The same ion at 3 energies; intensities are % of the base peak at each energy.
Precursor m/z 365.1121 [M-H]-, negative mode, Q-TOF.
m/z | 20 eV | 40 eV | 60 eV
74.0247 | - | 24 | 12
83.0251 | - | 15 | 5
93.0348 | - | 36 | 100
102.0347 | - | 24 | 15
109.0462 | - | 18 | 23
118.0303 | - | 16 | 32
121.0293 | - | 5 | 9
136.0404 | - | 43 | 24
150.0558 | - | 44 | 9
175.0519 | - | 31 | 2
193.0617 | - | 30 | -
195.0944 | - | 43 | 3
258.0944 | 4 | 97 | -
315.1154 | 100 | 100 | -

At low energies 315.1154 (C17H16FN2O3-) dominates the spectrum; 93.0348 (C6H5O-) does so at high energies.
1. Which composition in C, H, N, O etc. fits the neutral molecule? C18H17F3N2O3
2. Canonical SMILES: O=C(CNC(=O)c1ccccc1OC(F)F)NCCc1ccc(F)cc1
3. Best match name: 2-{[2-(difluoromethoxy)phenyl]formamido}-N-[2-(4-fluorophenyl)ethyl]acetamide
